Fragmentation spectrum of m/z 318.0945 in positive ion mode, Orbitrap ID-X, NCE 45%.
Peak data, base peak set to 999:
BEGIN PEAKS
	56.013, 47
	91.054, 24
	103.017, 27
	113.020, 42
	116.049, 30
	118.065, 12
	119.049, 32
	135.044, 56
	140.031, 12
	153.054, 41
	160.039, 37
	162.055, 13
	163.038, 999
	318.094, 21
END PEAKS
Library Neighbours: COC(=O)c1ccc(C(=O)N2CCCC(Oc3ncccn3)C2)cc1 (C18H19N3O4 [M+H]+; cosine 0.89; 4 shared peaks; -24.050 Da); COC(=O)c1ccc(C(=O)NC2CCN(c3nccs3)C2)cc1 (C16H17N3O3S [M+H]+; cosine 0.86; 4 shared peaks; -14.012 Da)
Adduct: [M+H]+
Formula: C14H14F3NO4
Groups: ester; amide; methoxy; benzene ring; trifluoromethyl
Smiles: COC(=O)c1ccc(C(=O)N2CC(OCC(F)(F)F)C2)cc1
